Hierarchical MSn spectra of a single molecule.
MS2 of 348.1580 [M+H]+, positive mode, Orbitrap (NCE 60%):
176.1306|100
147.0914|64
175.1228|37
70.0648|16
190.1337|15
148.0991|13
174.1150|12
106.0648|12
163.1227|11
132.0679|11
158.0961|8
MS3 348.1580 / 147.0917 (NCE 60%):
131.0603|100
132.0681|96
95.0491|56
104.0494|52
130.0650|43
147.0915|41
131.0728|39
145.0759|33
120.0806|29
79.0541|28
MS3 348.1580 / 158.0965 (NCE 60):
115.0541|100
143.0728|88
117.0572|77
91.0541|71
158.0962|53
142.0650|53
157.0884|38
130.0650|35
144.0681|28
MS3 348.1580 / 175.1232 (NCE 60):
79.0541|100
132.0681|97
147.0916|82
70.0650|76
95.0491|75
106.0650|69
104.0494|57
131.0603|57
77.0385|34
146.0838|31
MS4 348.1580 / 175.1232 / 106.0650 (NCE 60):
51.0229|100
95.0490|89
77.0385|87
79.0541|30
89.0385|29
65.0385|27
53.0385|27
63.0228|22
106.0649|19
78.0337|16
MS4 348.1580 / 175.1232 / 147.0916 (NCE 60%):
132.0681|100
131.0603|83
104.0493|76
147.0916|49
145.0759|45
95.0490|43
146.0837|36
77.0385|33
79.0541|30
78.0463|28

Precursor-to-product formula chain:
C17H23ClN5O+, minus C8H12ClN3O gives C9H11N2+
C17H23ClN5O+, minus C6H11ClN4O gives C11H12N+
C17H23ClN5O+, minus C6H8ClN3O gives C11H15N2+, minus C4H7N gives C7H8N+
C17H23ClN5O+, minus C6H8ClN3O gives C11H15N2+, minus C2H4 gives C9H11N2+
{"formula": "C17H22ClN5O", "smiles": "CCOc1nc(NCc2cc(C)nc(N3CCCC3)c2)ncc1Cl"}
